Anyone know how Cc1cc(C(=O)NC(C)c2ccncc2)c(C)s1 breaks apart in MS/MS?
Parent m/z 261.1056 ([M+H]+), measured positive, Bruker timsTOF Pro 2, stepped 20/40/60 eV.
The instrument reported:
139.022 (100), 261.106 (93), 111.027 (21), 107.063 (10), 77.039 (9), 80.050 (8), 106.066 (7), 67.055 (5), 78.046 (5), 121.076 (5), 70.995 (3)
